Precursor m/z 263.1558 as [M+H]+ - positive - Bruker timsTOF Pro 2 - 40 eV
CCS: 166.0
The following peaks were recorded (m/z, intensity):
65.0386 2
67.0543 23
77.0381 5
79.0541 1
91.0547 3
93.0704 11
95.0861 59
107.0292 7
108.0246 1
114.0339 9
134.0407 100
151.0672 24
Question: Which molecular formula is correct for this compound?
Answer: C15H19FN2O
Question: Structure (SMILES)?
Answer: N#Cc1cc(CNC2CCCCC2CO)ccc1F
